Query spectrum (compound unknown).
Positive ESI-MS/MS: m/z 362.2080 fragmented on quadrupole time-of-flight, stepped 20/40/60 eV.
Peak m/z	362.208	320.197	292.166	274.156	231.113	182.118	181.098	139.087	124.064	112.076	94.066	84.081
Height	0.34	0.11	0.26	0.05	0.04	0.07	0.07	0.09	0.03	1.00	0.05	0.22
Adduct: [M+H]+
Formula: C19H27N3O4
Smiles: COc1ccc(NC(=O)C2CCN(C(=O)C(C)C)CC2)cc1NC(C)=O
